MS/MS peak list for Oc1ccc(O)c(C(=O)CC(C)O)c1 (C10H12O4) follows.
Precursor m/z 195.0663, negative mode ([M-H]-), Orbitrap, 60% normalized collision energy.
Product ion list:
108.021 ... 100 [C6H4O2-]
109.029 ... 30 [C6H5O2-]
59.013 ... 10
150.032 ... 5 [C8H6O3-]
81.034 ... 4 [C5H5O-]
151.040 ... 3 [C8H7O3-]
41.003 ... 3 [C2HO-]
